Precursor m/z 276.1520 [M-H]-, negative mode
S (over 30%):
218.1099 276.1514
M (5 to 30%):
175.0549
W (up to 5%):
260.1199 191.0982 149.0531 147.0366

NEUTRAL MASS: 277.1590
FORMULA: C15H20FN3O
PRECURSOR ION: C15H19FN3O-
FRAGMENTS: 218.1099 C12H13FN3-
SMILES: CC(C)C(Nc1ncnc2ccc(F)cc12)C(C)(C)O
INSTRUMENT: Bruker timsTOF Pro 2
COLLISION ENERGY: 20 eV
CCS: 174.7
